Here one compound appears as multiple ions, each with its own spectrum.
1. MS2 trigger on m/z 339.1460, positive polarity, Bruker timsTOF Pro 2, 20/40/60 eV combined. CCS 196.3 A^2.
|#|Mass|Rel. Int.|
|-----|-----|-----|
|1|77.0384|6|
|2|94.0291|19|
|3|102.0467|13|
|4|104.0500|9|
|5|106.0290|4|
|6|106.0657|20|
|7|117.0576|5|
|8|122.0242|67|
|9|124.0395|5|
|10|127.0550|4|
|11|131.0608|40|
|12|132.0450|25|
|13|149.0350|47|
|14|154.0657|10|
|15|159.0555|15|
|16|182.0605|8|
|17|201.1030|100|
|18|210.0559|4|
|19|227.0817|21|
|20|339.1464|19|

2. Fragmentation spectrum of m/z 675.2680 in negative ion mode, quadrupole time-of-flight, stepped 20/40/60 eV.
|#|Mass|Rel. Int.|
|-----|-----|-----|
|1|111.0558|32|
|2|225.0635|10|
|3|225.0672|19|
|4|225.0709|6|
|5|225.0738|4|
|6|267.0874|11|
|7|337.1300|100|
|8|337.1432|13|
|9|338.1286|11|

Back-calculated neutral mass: 338.1387 from 339.1460 as [M+H]+, 338.1376 from 675.2680 as [2M-H]-.
- Anyone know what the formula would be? C18H18N4O3
- List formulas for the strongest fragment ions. from the [M+H]+ precursor, 201.1030 C12H13N2O+; 149.0350 C7H5N2O2+; 132.0450 C8H6NO+; 131.0608 C8H7N2+; 122.0242 C6H4NO2+
- Assigned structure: CCCc1nc(C(NC(=O)c2ccc(O)nc2)c2ccccc2)no1
